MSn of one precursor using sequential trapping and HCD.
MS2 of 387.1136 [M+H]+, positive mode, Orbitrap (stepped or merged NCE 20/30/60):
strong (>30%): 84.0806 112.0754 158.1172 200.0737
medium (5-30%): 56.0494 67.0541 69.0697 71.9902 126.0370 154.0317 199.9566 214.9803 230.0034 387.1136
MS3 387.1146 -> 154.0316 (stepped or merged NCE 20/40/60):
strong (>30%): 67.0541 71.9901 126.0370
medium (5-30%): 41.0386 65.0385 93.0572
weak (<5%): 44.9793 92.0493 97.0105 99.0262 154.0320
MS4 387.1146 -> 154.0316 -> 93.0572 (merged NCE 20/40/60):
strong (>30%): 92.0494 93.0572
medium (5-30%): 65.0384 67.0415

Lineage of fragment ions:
C17H24ClN2O4S+ -(C10H16ClNO3)-> C7H8NOS+ -(CHOS)-> C6H7N+
FORMULA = C17H23ClN2O4S
SMILES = CCOC(=O)C1CCN(C(=S)Nc2cc(OC)c(Cl)cc2OC)CC1
